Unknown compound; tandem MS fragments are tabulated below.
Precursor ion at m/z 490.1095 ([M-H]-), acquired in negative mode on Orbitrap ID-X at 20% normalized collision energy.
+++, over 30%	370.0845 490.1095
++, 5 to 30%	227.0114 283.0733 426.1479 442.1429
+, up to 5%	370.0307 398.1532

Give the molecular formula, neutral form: C22H25N3O6S2
Structural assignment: COc1ccc(N2C(=O)C(C)(C)CS2(=O)=O)cc1S(=O)(=O)NCCc1c[nH]c2ccccc12
